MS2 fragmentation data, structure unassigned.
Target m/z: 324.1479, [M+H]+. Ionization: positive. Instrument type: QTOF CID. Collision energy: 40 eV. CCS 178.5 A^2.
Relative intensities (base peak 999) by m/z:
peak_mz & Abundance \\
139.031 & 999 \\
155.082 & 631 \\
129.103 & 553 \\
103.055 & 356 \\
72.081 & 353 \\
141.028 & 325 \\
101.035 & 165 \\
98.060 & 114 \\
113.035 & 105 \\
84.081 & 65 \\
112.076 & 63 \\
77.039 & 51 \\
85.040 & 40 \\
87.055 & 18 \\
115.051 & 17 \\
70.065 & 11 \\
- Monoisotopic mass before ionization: 323.1401
- Give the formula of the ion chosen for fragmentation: C16H23ClN3O2+
- What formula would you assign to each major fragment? 155.082 C7H11N2O2+; 139.031 C8H8Cl+; 129.103 C6H13N2O+; 113.035 C4H5N2O2+; 103.055 C8H7+; 101.035 C3H5N2O2+; 98.060 C5H8NO+; 72.081 C4H10N+
- Calculated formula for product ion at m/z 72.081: C4H10N+
- Neutral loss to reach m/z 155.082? C9H12ClN
- Which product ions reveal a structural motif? 77.039 = phenyl
- State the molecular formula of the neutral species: C16H22ClN3O2
- What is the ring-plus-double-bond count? 7
- Functional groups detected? amide; urea; benzene ring; pyrrolidine; aryl chloride
- What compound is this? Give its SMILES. CC(c1cccc(Cl)c1)N(C)C(=O)NCC(=O)N1CCCC1
